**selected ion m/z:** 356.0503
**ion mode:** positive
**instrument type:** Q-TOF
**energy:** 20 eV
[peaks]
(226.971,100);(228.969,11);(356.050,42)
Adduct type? [M+H]+. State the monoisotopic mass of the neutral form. 355.0419. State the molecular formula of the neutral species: C15H18BrNO4. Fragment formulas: 226.971 C9H8BrO2+. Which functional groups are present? carboxylic acid; tertiary amine; benzene ring; piperidine; aryl bromide. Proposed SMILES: O=C(O)C1CCCN(Cc2cc3c(cc2Br)OCCO3)C1.
